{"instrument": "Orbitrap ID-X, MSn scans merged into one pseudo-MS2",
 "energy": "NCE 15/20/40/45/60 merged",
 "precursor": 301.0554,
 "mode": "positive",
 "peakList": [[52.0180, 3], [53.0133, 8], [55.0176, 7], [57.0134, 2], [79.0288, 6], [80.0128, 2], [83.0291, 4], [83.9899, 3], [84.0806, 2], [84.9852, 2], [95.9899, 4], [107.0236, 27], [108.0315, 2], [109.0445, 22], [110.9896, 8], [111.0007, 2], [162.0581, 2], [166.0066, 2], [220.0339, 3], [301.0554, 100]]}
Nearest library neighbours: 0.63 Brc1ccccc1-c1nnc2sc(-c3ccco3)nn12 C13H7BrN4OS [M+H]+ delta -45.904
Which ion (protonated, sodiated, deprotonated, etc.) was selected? [M+H]+
Formula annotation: C14H9FN4OS
Determine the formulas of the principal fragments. 109.0445 C7H6F+
Compound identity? 3-[(4-fluorophenyl)methyl]-6-(furan-2-yl)-[1,2,4]triazolo[3,4-b][1,3,4]thiadiazole
SMILES: Fc1ccc(Cc2nnc3sc(-c4ccco4)nn23)cc1
